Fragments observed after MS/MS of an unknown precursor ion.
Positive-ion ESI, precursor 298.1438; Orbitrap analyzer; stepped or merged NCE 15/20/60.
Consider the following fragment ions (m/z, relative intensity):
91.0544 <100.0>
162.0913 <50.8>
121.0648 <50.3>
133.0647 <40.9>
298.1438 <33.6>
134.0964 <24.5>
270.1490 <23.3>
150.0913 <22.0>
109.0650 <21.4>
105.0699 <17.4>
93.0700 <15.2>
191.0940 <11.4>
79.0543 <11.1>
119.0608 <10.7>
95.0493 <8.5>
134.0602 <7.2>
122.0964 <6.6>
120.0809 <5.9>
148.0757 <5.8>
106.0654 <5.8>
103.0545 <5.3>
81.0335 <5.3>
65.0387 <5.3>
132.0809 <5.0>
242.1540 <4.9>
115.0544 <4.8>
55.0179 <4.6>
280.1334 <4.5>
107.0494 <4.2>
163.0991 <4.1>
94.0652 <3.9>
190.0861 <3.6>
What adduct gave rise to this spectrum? [M+H-H2O]+
Can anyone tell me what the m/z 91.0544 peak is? C7H7+
Neutral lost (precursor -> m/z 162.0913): C8H8O2
Composition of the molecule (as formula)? C18H21NO4
From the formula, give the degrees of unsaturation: 9
Best-matching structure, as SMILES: Cc1ccccc1OCC(=O)NCC(O)(c1ccco1)C1CC1
